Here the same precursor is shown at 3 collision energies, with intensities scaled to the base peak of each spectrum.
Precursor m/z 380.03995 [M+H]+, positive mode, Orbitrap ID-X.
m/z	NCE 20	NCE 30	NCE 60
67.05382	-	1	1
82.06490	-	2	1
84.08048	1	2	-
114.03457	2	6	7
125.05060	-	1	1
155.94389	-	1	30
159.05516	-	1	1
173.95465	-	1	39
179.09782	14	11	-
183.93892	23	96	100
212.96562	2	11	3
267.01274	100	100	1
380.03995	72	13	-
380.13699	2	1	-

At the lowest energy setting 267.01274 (C11H12BrN2O+) is the base peak; at the highest, 183.93892 (C6H3BrNO+) is.
1. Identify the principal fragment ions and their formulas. 267.01274 C11H12BrN2O+, 212.96562 C7H6BrN2O+, 183.93892 C6H3BrNO+, 179.09782 C10H12FN2+, 155.94389 C5H3BrN+
2. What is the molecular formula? C16H15BrFN3O2
3. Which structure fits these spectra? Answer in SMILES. O=C(c1cncc(Br)c1)N1CCC(COc2ccc(F)cn2)C1
4. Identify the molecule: 3-bromo-5-(3-{[(5-fluoropyridin-2-yl)oxy]methyl}pyrrolidine-1-carbonyl)pyridine
